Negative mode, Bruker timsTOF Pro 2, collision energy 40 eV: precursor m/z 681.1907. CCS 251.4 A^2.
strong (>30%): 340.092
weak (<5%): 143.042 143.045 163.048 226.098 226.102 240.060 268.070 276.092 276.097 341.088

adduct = [2M-H]-
formula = C15H14F3N3O3
name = 3-({[1-ethyl-5-(trifluoromethyl)-1H-pyrazol-4-yl]formamido}methyl)benzoic acid
smiles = CCn1ncc(C(=O)NCc2cccc(C(=O)O)c2)c1C(F)(F)F
